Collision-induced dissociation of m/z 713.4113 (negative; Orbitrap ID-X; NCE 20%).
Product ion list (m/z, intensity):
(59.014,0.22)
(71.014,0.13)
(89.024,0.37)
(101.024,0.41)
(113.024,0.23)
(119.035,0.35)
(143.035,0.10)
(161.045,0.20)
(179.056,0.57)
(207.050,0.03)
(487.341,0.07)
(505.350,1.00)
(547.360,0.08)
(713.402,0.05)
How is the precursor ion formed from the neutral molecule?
[M+HCOO]-
Neutral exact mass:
668.4136
Which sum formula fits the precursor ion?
C37H61O13-
Which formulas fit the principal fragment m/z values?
179.056 C6H11O6-, 101.024 C4H5O3-, 89.024 C3H5O3-
What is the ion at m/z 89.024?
C3H5O3-
Going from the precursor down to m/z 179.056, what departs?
C31H50O7
Which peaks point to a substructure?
113.024 = hexuronic-acid or hexose ring fragment; 59.014 = acetate or sugar cross-ring ion
Determine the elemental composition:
C36H60O11
RDB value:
7
Class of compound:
Terpene glycosides
Can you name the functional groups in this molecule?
ester, alcohol, glycoside, steroid-type tetracycle
Top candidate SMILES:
CC(CCC(O)C(C)(C)O)C1CCC2(C)C3CCC4C(C)(C(=O)OC5OC(CO)C(O)C(O)C5O)C(O)CC(O)C45CC35CCC12C
